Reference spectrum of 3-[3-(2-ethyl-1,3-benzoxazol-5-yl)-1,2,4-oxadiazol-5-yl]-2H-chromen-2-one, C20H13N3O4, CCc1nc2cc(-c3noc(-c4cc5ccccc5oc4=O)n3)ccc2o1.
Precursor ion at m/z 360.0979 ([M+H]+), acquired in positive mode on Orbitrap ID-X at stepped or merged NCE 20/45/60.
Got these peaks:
> 30 %: m/z 191.0337; 360.0974 [C20H14N3O4+]
5–30 %: m/z 89.0383; 129.0445; 145.0282 [C9H5O2+]; 173.0234; 173.0709; 189.0657
